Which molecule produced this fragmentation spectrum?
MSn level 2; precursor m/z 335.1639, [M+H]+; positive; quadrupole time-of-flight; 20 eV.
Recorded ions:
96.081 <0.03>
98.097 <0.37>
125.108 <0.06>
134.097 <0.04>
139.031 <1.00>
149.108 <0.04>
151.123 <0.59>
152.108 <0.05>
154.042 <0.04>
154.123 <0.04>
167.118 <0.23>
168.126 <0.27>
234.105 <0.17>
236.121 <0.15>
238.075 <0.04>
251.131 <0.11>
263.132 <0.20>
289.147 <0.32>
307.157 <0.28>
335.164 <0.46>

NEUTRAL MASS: 334.1560
PRECURSOR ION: C17H24ClN4O+
FORMULA: C17H23ClN4O
GROUPS: alcohol; secondary amine; benzene ring; aryl chloride
SMILES: OCc1cn(C2CCCCC2NCc2ccc(C)c(Cl)c2)nn1
